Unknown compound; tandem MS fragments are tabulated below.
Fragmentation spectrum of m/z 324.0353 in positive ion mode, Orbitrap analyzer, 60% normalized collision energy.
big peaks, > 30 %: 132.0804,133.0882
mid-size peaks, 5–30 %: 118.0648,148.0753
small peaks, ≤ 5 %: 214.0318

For [M+H]+ the neutral molecule weighs 324.0353 - 1.0073 = 323.0280.
A 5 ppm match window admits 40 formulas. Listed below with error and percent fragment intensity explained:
C16H12Cl2FNO +0.1 ppm, 100%
C9H14ClN5O2S2 +0.9 ppm, 100%
C14H13NO4S2 -1.8 ppm, 100%
C10H10FNO10 -2.6 ppm, 100%
The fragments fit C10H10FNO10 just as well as C14H13NO4S2, but the true formula is C14H13NO4S2 (-1.8 ppm, RDBE 9).
Interpreting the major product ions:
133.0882 C9H11N+, loss of C5H3O4S2
132.0804 C9H10N+, loss of C5H4O4S2
118.0648 C8H8N+, loss of C6H6O4S2
Fragment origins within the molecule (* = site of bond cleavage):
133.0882 *N1CCCc2ccccc21
132.0804 *N1CCCc2ccccc21
Assigned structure O=C(O)c1sccc1S(=O)(=O)N1CCCc2ccccc21; molecular formula C14H13NO4S2.
